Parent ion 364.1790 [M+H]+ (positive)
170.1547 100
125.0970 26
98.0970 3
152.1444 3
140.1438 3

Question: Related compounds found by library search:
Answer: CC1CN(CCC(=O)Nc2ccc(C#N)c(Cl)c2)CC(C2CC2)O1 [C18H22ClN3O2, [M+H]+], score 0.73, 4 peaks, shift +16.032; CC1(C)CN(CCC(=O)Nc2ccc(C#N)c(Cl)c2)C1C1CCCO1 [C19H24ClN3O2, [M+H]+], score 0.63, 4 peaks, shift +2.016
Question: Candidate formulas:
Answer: C19H26ClN3O2 (+1.0 ppm), C13H26F4N3O2P (+5.1 ppm), C13H28ClF2N3O4 (-5.3 ppm); 55 CHNOPSFCl formulas within 10 ppm
Question: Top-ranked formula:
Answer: C19H26ClN3O2
Question: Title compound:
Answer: (1-{2-[3-(3-chlorophenyl)-1,2,4-oxadiazol-5-yl]ethyl}-3-(propan-2-yl)piperidin-3-yl)methanol
Question: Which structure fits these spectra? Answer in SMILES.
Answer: CC(C)C1(CO)CCCN(CCc2nc(-c3cccc(Cl)c3)no2)C1
Question: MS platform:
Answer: Bruker timsTOF Pro 2
Question: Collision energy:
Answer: 40 eV
Question: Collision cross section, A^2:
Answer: 186.4
